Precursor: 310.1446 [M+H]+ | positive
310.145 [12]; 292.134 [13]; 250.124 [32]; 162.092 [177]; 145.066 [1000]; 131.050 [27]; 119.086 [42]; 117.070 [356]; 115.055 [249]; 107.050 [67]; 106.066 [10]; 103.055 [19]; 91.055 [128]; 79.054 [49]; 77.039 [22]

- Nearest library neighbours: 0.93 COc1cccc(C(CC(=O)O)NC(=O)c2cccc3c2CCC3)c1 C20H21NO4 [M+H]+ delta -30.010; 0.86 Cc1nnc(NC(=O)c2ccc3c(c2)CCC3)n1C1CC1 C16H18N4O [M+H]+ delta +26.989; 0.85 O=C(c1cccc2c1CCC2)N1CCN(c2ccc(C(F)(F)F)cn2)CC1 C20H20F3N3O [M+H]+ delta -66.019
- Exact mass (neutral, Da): 309.1365
- Give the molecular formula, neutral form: C19H19NO3
- Write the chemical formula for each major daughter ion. 250.124 C17H16NO+; 162.092 C10H12NO+; 145.066 C10H9O+; 119.086 C9H11+; 117.070 C9H9+; 115.055 C9H7+; 91.055 C7H7+; 79.054 C6H7+
- Characteristic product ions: 91.055 = benzyl/tropylium, 77.039 = phenyl
- Tentative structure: O=C(O)CC(NC(=O)c1cccc2c1CCC2)c1ccccc1
- Instrument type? Bruker timsTOF Pro 2
- Energy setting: 20/40/60 eV combined
- Collision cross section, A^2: 173.5
